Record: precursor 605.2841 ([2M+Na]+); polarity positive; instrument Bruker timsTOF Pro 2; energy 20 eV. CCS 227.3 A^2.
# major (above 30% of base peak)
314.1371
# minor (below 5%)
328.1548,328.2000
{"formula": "C16H21NO4"}
